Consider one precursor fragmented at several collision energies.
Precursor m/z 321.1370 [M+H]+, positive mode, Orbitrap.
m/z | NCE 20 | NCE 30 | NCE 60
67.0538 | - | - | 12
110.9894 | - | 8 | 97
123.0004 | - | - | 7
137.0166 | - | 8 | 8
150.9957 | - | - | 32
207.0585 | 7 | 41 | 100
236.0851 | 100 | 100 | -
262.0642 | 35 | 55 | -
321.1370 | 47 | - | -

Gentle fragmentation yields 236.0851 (C11H14N3OS+) as the main ion, while stronger fragmentation makes 207.0585 (C10H11N2OS+) the main ion.
Q: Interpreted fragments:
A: 262.0642 C12H12N3O2S+, 236.0851 C11H14N3OS+, 207.0585 C10H11N2OS+, 150.9957 C6H3N2OS+, 67.0538 C5H7+
Q: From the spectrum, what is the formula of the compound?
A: C15H20N4O2S
Q: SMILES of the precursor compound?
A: CC(C)NC(=O)N1CCCC(c2nnc(-c3cccs3)o2)C1
